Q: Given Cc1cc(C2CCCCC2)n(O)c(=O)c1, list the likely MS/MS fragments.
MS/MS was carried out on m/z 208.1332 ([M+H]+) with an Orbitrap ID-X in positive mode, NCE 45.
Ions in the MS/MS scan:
53.0385 <83> <C4H5+>, 55.0541 <48> <C4H7+>, 79.0540 <24>, 80.0493 <36> <C5H6N+>, 81.0697 <60> <C6H9+>, 82.0649 <21> <C5H8N+>, 94.0650 <53> <C6H8N+>, 105.0698 <14>, 120.0807 <14> <C8H10N+>, 122.0600 <14> <C7H8NO+>, 123.0678 <38> <C7H9NO+>, 136.0757 <82> <C8H10NO+>, 137.0836 <15> <C8H11NO+>, 162.0915 <31> <C10H12NO+>, 162.1278 <20> <C11H16N+>, 208.1338 <100> <C12H18NO2+>
